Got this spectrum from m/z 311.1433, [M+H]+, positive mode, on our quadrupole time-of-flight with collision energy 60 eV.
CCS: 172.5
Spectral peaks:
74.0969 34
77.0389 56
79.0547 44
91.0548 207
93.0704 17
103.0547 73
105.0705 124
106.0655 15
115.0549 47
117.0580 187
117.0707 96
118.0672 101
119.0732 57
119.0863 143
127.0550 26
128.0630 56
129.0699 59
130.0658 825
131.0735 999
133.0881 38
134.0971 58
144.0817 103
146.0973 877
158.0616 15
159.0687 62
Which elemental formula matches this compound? C15H22N2O3S. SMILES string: CCN(CC)S(=O)(=O)CC(=O)N1CCc2ccc(C)cc21.
